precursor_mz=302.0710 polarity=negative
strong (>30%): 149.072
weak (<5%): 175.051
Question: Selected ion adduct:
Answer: [M-H]-
Question: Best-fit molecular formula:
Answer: C15H14ClN3O2
Question: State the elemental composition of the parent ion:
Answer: C15H13ClN3O2-
Question: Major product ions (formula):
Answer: 175.051 C9H7N2O2-; 149.072 C8H9N2O-
Question: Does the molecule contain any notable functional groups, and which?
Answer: amide; urea; benzene ring; aryl chloride
Question: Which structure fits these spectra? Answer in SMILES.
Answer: Cc1ccccc1C(=O)NNC(=O)Nc1ccc(Cl)cc1
Question: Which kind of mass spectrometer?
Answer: Orbitrap ID-X
Question: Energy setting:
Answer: 20% (normalized)
